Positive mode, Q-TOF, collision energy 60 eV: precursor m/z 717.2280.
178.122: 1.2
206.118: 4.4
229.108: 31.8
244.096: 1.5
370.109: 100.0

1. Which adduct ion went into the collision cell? [2M+Na]+
2. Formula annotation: C18H21NO4S
3. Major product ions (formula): 370.109 C18H21NNaO4S+, 206.118 C12H16NO2+
4. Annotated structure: O=C(c1ccc(CS(=O)(=O)c2ccccc2)o1)N1CCCCCC1
